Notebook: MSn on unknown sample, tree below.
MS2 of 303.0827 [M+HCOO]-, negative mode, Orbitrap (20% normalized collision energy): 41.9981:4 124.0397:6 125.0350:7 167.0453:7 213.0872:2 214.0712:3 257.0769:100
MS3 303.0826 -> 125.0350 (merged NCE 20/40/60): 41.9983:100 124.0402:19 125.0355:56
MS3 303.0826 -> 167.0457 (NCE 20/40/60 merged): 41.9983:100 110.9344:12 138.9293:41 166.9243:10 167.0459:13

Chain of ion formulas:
C11H15N2O8- -(C6H10O6)-> C5H5N2O2-
C11H15N2O8- -(C4H8O5)-> C7H7N2O3-
{"formula": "C10H14N2O6", "smiles": "n1(C2OC(CO)C(O)C2O)cc(C)c(=O)[nH]c1=O", "name": "5-Methyluridine", "reported_from": "Ctenodiscus crispatus"}
